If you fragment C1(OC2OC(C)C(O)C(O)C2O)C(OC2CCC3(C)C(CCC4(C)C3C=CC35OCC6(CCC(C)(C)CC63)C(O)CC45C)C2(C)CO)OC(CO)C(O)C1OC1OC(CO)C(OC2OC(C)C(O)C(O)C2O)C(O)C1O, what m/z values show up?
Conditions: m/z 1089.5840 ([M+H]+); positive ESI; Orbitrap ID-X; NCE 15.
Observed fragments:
-----
pic 85.0283 / 13.2 [C4H5O2+]
pic 129.0546 / 29.8 [C6H9O3+]
pic 147.0652 / 24.4 [C6H11O4+]
pic 239.0917 / 8.9
pic 255.0861 / 12.2
pic 257.1020 / 11.0
pic 273.0973 / 28.6 [C12H17O7+]
pic 293.1235 / 59.9 [C12H21O8+]
pic 309.1186 / 80.8 [C12H21O9+]
pic 419.3319 / 18.2 [C30H43O+]
pic 437.3421 / 100.0 [C30H45O2+]
pic 455.3526 / 43.8 [C30H47O3+]
-----
